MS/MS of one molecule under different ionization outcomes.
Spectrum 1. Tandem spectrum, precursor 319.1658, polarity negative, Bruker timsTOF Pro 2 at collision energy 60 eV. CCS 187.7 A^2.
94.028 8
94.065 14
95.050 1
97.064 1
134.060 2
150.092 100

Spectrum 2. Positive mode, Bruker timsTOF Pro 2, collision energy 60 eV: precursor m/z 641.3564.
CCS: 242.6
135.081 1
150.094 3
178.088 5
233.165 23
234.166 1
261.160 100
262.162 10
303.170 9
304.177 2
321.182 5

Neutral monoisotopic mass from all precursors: 320.1731 from 319.1658 as [M-H]-, 320.1746 from 641.3564 as [2M+H]+.
{"formula": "C17H24N2O4", "fragments": "from the [2M+H]+ precursor, 321.182 C17H25N2O4+; 303.170 C17H23N2O3+; 261.160 C15H21N2O2+; 233.165 C14H21N2O+; 178.088 C10H12NO2+", "smiles": "C1(CC(=O)O)CCCCN1C(=O)c1noc2c1CC(C)(C)CC2", "name": "2-[1-(5,5-dimethyl-4,5,6,7-tetrahydro-1,2-benzoxazole-3-carbonyl)piperidin-2-yl]acetic acid"}
